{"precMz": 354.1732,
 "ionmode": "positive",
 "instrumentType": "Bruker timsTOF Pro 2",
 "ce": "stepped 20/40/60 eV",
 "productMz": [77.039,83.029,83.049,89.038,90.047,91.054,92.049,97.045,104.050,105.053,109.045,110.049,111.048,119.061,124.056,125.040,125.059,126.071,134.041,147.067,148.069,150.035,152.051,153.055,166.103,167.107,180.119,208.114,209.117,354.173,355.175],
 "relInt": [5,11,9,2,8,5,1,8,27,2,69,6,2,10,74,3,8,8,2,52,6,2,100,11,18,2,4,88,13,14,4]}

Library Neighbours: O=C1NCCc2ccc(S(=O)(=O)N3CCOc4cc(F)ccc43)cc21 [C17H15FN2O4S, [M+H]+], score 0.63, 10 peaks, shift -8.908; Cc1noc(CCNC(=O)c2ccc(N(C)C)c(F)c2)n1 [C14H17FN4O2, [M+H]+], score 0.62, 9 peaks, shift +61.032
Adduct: [M+H]+
Candidate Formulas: C19H20FN5O (+2.1 ppm), C14H29ClN3O3P (+6.8 ppm), C14H27NO9 (-7.5 ppm), C13H24F5NO4 (+9.6 ppm); 45 CHNOPSFCl formulas within 10 ppm
Formula: C19H20FN5O
Rdbe: 12
Smiles: Cc1ccc(F)cc1NC(=O)C(C(C)C)n1nnc(-c2ccccc2)n1
